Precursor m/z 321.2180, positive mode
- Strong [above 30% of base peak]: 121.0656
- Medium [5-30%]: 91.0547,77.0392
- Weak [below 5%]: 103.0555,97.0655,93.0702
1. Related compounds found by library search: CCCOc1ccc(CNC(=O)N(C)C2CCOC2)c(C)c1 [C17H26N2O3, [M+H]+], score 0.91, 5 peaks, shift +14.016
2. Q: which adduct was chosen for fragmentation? [M+H]+
3. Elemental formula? C18H28N2O3
4. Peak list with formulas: 121.0656 C8H9O+; 103.0555 C8H7+; 91.0547 C7H7+; 77.0392 C6H5+
5. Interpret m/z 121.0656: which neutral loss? C10H20N2O2
6. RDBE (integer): 6
7. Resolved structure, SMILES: CCCOc1ccc(CNC(=O)C(N)C2CCOCC2)c(C)c1
8. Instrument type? Bruker timsTOF Pro 2
9. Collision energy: 60 eV
10. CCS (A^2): 189.8
